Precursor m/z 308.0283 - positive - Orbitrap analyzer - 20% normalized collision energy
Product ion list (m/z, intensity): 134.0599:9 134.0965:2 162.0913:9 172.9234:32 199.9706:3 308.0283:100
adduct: [M+H]+
neutral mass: 307.0208
formula: C14H14BrNO2
smiles: CCN(C(=O)c1ccc(Br)o1)c1cccc(C)c1
